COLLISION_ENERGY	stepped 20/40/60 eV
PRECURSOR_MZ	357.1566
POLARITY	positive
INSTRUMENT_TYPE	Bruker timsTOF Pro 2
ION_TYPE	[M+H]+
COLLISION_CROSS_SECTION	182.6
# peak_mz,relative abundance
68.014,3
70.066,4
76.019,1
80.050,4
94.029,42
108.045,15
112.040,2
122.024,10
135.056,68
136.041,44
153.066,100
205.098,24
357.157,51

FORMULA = C18H20N4O4
SMILES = CNC(=O)c1cc(OC2CCN(C(=O)c3conc3C3CC3)C2)ccn1
